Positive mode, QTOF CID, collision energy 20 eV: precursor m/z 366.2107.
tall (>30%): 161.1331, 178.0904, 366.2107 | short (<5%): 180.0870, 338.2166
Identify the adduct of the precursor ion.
[M+H]+
Which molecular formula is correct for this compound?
C20H31NO3S
Predicted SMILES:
CCS(=O)(=O)C1CCN(C(=O)C(C)c2cccc(CC(C)C)c2)CC1
